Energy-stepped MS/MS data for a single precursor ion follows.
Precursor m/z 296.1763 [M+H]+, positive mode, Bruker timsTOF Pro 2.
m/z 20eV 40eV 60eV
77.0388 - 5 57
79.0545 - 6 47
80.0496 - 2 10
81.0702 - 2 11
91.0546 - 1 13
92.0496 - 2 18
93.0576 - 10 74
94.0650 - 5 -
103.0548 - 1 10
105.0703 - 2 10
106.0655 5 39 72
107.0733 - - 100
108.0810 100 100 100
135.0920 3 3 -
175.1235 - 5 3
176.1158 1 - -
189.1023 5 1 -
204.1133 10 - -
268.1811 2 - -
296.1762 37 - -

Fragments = 108.0810 C7H10N+; 107.0733 C7H9N+; 106.0655 C7H8N+; 103.0548 C8H7+; 93.0576 C6H7N+; 92.0496 C6H6N+; 91.0546 C7H7+; 80.0496 C5H6N+
Formula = C18H21N3O
Smiles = Cc1cncc(CN2CCNC(=O)C2c2ccccc2C)c1
